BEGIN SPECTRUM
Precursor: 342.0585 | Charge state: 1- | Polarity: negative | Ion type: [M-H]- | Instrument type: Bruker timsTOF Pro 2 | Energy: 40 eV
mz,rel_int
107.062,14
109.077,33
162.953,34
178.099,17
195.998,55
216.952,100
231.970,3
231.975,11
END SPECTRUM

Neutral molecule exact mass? 343.0654
Looking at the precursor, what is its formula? C15H15Cl2FN3O-
Determine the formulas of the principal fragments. 216.952 C8H2Cl2FNO-, 195.998 C9H4ClFNO-, 178.099 C9H12N3O-, 162.953 C6H2Cl2F-, 109.077 C6H9N2-
The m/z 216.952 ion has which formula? C8H2Cl2FNO-
Seeing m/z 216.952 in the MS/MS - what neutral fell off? C7H13N2
Neutral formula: C15H16Cl2FN3O
Rings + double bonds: 8
What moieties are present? nitrile, urea, benzene ring, piperidine, aryl fluoride, aryl chloride
2D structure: C(#N)C1CCN(C(=O)NC(C)c2cc(F)c(Cl)cc2Cl)CC1
